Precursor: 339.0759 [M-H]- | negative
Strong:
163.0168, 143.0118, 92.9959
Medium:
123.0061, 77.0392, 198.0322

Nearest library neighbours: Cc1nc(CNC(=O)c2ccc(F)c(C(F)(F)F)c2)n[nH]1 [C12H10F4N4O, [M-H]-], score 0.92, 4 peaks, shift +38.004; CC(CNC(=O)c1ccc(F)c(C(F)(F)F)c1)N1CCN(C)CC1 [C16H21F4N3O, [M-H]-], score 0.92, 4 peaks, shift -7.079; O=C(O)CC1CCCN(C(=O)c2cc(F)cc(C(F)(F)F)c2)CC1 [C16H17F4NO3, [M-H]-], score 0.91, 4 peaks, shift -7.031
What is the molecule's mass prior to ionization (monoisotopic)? 340.0835
Formula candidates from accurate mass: C16H12F4N2O2 (-0.9 ppm), C8H15Cl2FN10 (-3.1 ppm), C9H17F5N4S2 (+5.0 ppm), C12H8F4N8 (+7.0 ppm); 96 CHNOPSFCl formulas within 10 ppm
Anyone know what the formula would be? C16H12F4N2O2
Fragmentation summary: 163.0168 C7H3F4-; 143.0118 C7H2F3-; 77.0392 C6H5-
Determine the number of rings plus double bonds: 10
Identify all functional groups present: amide, benzene ring, trifluoromethyl, aryl fluoride
Translate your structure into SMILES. NC(=O)C(NC(=O)c1ccc(F)c(C(F)(F)F)c1)c1ccccc1
Identity: 2-{[4-fluoro-3-(trifluoromethyl)phenyl]formamido}-2-phenylacetamide
Instrument: Bruker timsTOF Pro 2
Energy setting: 60 eV
CCS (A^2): 183.0
